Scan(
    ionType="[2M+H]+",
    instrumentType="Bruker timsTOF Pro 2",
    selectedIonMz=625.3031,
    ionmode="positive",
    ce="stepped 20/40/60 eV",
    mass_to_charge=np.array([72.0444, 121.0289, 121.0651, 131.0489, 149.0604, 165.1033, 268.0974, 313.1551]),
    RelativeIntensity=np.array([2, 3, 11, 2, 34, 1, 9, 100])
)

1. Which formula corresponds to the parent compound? C18H20N2O3
2. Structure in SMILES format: N(C(=O)c1ccccc1OCC)c1ccc(C(=O)N(C)C)cc1
